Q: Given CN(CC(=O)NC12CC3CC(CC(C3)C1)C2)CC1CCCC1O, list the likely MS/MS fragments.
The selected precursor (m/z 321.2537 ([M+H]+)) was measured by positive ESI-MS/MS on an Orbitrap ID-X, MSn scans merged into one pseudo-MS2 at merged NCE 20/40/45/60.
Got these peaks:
**DOMINANT (30-100%)** 321.254 [C19H33N2O2+], 142.123 [C8H16NO+], 135.117 [C10H15+], 81.070 [C6H9+], 58.065 [C3H8N+]
**INTERMEDIATE (5-30%)** 107.085 [C8H11+], 95.049 [C6H7O+], 93.070 [C7H9+], 91.054 [C7H7+], 79.054 [C6H7+], 77.038, 44.049 [C2H6N+]
